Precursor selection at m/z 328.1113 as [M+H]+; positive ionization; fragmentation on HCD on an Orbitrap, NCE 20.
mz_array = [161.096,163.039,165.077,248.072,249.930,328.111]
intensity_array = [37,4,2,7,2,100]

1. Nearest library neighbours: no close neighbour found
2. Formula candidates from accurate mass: C17H17N3O2S (-0.4 ppm), C8H19FN7O2PS (-0.7 ppm), C10H17N9S2 (-2.5 ppm), C8H17F4N3O6 (-4.0 ppm); 29 CHNOPSFCl formulas within 5 ppm
3. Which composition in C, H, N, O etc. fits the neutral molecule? C17H17N3O2S
4. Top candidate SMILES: s1c(NC(=O)c2ccc(C(C)(C)C)cc2)nnc1-c1ccco1
